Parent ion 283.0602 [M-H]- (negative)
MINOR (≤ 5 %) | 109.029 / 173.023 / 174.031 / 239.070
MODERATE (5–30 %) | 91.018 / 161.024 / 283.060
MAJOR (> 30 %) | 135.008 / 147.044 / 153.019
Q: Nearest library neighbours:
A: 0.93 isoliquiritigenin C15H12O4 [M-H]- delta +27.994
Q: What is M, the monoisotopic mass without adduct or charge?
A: 284.0685
Q: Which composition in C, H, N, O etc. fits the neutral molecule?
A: C16H12O5
Q: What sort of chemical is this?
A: Phenylpropanoids and polyketides / Homoisoflavonoids
Q: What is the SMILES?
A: O=C1C(=Cc2ccc(O)c(O)c2)COc2cc(O)ccc21
Q: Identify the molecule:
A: Sappanone a
Q: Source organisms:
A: Biancaea sappan, Biancaea decapetala
Q: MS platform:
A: Orbitrap ID-X
Q: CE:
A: 30% (normalized)
